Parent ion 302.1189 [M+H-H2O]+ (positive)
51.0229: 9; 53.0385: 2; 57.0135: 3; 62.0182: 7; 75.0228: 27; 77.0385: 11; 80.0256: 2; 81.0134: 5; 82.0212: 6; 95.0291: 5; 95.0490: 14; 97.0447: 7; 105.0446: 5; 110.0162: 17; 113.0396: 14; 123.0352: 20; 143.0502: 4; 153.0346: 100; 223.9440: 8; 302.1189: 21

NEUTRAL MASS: 319.1220
FORMULA: C17H18FNO4
PRECURSOR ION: C17H17FNO3+
FRAGMENTS: 153.0346 C8H6FO2+; 113.0396 C6H6FO+; 110.0162 C6H3FO+; 95.0490 C6H7O+; 75.0228 C6H3+
RDBE: 9
SMILES: c12occc1C(O)(CNC(=O)c1ccc(OC)c(F)c1)CCC2
INSTRUMENT: Orbitrap ID-X, MSn scans merged into one pseudo-MS2
COLLISION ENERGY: stepped or merged NCE 20/30/40/60
